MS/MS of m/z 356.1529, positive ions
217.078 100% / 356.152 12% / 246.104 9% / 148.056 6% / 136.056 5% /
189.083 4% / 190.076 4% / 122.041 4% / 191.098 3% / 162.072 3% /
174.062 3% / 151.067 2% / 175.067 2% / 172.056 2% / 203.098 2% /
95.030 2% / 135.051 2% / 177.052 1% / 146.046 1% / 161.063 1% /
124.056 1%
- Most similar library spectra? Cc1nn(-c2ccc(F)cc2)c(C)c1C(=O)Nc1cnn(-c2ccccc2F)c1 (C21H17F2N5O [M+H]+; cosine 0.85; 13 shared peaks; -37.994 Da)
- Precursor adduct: [M+H]+
- If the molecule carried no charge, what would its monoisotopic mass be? 355.1445
- Which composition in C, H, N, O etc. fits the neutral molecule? C18H18FN5O2
- Write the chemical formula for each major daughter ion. 246.104 C13H13FN3O+, 217.078 C12H10FN2O+, 189.083 C11H10FN2+
- Any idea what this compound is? N-[(3-cyclopropyl-1,2,4-oxadiazol-5-yl)methyl]-1-(4-fluorophenyl)-3,5-dimethyl-1H-pyrazole-4-carboxamide
- SMILES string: Cc1nn(-c2ccc(F)cc2)c(C)c1C(=O)NCc1nc(C2CC2)no1
- Instrument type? Bruker timsTOF Pro 2
- Energy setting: 20/40/60 eV combined
- CCS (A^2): 193.6
